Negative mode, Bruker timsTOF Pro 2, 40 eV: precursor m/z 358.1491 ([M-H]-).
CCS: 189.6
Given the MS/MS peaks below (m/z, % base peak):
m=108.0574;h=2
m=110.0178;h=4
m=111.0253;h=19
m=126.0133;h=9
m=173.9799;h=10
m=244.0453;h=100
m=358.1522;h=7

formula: C17H26FNO4S
groups: sulfonamide; benzene ring; aryl fluoride
smiles: CCC(C)(CC)NS(=O)(=O)c1ccc(OC2CCOCC2)c(F)c1
name: 3-fluoro-N-(3-methylpentan-3-yl)-4-(oxan-4-yloxy)benzene-1-sulfonamide
